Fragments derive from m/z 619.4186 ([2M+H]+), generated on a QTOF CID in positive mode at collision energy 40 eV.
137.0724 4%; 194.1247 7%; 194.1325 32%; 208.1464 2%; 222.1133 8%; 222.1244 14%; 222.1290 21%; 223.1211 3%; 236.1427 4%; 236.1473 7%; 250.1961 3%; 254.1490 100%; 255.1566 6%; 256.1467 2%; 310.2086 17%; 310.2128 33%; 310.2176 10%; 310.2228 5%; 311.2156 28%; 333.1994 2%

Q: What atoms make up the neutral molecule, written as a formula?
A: C16H27N3O3
Q: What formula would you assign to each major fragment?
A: 310.2128 C16H28N3O3+; 254.1490 C12H20N3O3+; 222.1244 C11H16N3O2+; 137.0724 C7H9N2O+
Q: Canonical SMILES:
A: CC(C)c1cc(C(=O)NC(C)(C)C(=O)OC)nn1C(C)(C)C
